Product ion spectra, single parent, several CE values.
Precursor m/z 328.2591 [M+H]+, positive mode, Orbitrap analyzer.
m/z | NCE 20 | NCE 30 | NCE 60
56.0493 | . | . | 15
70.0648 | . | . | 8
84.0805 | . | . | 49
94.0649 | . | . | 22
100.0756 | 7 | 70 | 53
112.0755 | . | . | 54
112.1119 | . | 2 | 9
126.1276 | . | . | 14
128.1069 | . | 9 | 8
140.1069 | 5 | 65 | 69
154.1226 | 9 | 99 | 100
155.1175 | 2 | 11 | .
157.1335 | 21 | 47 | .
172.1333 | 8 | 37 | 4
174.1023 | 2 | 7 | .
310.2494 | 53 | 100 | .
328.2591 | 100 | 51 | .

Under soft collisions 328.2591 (C17H34N3O3+) leads; under hard collisions 154.1226 (C9H16NO+) leads.
fragments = 310.2494 C17H32N3O2+; 172.1333 C9H18NO2+; 157.1335 C8H17N2O+; 155.1175 C8H15N2O+; 154.1226 C9H16NO+; 140.1069 C8H14NO+; 126.1276 C8H16N+; 112.0755 C6H10NO+
formula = C17H33N3O3
smiles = CC(C)N1CCC(C(=O)NCC(C)(O)CN2CCOCC2)CC1
